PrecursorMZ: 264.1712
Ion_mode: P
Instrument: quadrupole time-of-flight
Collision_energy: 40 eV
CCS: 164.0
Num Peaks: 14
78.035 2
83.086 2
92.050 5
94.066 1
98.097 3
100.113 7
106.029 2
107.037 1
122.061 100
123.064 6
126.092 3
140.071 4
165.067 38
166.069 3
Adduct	[M+H]+
Formula	C14H21N3O2
Smiles	COc1ccnc(CNC(=O)N2CCCCCC2)c1
